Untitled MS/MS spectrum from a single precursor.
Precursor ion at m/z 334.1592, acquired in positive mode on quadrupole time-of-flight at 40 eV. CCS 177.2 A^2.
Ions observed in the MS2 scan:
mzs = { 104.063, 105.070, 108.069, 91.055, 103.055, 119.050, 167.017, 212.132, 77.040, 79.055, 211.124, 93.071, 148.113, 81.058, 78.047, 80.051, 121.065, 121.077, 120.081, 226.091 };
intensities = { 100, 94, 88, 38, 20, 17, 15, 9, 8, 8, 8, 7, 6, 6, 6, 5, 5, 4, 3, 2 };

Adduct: [M+H]+
Formula: C17H23N3O2S
Smiles: Cc1cccc(NCc2ccc(CS(=O)(=O)NC(C)C)cc2)n1
